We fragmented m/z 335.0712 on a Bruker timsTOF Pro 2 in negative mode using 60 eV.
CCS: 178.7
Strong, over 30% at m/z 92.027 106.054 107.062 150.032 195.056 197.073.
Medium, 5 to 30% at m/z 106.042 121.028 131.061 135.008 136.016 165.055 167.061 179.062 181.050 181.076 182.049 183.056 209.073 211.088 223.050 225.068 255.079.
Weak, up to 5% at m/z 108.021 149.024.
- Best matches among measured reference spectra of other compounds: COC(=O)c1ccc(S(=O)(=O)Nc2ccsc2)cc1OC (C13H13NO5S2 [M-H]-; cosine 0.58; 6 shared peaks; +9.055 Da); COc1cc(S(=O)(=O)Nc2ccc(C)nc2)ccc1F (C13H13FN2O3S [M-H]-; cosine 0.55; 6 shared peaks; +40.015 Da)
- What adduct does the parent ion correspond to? [M-H]-
- Give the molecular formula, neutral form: C15H16N2O5S
- Major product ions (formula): 165.055 C9H9O3-, 150.032 C8H6O3-, 149.024 C8H5O3-, 121.028 C7H5O2-, 107.062 C6H7N2-, 106.054 C6H6N2-, 106.042 C7H6O-
- Enter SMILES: COC(=O)c1ccc(S(=O)(=O)Nc2ccncc2C)cc1OC
